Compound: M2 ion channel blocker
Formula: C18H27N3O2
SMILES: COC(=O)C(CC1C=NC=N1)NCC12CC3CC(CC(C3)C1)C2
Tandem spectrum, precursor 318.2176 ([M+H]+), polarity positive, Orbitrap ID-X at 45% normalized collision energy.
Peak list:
[67.054, 4]; [81.070, 5] C6H9+; [83.060, 15] C4H7N2+; [93.070, 11] C7H9+; [107.085, 7] C8H11+; [110.071, 3] C5H8N3+; [121.101, 4] C9H13+; [149.132, 68] C11H17+; [170.092, 3] C7H12N3O2+; [236.165, 4] C14H22NO2+; [258.196, 100] C16H24N3+; [318.218, 12] C18H28N3O2+
